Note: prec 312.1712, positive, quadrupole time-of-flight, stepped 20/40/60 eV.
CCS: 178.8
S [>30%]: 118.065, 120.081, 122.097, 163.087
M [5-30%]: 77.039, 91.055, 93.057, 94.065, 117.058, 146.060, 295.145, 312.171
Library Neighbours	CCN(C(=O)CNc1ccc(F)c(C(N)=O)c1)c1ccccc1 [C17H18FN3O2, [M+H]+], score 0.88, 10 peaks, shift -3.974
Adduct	[M+H]+
Formula	C18H21N3O2
Smiles	CCN(C(=O)CNc1cccc(C(N)=O)c1C)c1ccccc1
Name	3-({[ethyl(phenyl)carbamoyl]methyl}amino)-2-methylbenzamide
